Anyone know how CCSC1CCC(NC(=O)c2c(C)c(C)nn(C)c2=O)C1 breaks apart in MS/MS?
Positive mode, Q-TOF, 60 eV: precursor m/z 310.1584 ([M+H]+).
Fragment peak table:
{"ms2": [[165.0662,0.479,"C8H9N2O2+"],[164.0828,0.503,"C8H10N3O+"],[137.0715,0.494,"C7H9N2O+"],[136.0400,1.000,"C7H6NO2+"],[109.0767,0.085,"C6H9N2+"],[108.0452,0.790,"C6H6NO+"],[92.0501,0.139,"C6H6N+"],[80.0496,0.776,"C5H6N+"],[68.0496,0.137,"C4H6N+"],[67.0544,0.412,"C5H7+"],[67.0180,0.089,"C4H3O+"],[65.0388,0.197,"C5H5+"]]}
